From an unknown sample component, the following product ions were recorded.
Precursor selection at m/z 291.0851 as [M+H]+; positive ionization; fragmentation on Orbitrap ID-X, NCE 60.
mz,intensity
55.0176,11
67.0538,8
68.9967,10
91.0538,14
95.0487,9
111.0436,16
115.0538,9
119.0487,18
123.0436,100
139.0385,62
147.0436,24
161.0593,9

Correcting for [M+H]+, the parent compound comes out at 291.0851 - 1.0073 = 290.0778 Da.
The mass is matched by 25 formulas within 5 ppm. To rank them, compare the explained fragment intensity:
C9H15N4O5P -0.6 ppm, 100%
C8H11FN6O5 +1.1 ppm, 100%
C13H16F2O3S -3.4 ppm, 100%
C15H14O6 -4.2 ppm, 100%
C13H13F3O4 +4.2 ppm, 100%
Fragment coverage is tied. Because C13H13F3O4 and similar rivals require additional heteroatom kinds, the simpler C15H14O6 is chosen (-4.2 ppm; RDBE 9).
Annotated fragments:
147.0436 C9H7O2+, loss of C6H8O4
139.0385 C7H7O3+, loss of C8H8O3
123.0436 C7H7O2+, loss of C8H8O4
119.0487 C8H7O+, loss of C7H8O5
111.0436 C6H7O2+, loss of C9H8O4
91.0538 C7H7+, loss of C8H8O6; benzyl/tropylium
55.0176 C3H3O+, loss of C12H12O5
Pretty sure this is (+)-catechin, C15H14O6, SMILES Oc1cc(O)c2c(c1)OC(c1ccc(O)c(O)c1)C(O)C2.
Biosynthetic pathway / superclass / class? Shikimates and Phenylpropanoids / Flavonoids / Flavan-3-ols
